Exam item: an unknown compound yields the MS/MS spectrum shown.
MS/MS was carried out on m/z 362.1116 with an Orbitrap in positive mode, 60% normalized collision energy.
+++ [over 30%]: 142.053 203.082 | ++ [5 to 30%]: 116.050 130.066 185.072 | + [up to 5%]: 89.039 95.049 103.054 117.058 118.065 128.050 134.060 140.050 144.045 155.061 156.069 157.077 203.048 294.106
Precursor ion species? [M+H]+
Molecular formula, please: C18H14F3N3O2
Structural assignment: Cc1cc(C(=O)Nc2ccc(OC(F)F)c(F)c2)nn1-c1ccccc1
